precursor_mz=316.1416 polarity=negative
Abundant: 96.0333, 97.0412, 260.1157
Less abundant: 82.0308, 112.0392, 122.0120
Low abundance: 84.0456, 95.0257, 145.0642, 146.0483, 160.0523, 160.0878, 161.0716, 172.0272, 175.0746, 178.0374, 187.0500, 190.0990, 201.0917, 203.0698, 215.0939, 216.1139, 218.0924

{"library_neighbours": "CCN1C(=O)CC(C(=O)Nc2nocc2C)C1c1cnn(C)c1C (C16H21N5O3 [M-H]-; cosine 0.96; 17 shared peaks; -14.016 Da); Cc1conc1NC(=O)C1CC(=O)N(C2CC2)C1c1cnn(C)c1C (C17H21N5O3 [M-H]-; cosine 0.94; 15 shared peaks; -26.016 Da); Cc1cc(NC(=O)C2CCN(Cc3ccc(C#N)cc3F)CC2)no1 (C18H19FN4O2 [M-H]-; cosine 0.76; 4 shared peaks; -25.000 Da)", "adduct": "[M-H]-", "formula": "C15H19N5O3", "fragments": "260.1157 C12H14N5O2-, 97.0412 C4H5N2O-, 82.0308 C4H4NO-", "smiles": "c1nn(C)c(C)c1C1C(C(=O)Nc2nocc2C)CC(=O)N1C", "instrument": "Bruker timsTOF Pro 2", "collision_energy": "40 eV", "ccs": "177.1"}
